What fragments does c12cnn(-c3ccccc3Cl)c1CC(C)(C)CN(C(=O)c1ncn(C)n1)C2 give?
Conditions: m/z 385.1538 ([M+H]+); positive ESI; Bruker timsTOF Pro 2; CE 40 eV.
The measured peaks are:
# major (over 30%)
205.0535 [C11H10ClN2+]; 170.0844 [C11H10N2+]
# moderate (5 to 30%)
259.1003 [C15H16ClN2+]; 143.0739; 110.0355 [C4H4N3O+]
# minor (up to 5%)
247.1005 [C14H16ClN2+]; 178.0426; 169.0770
Collision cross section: 188.8
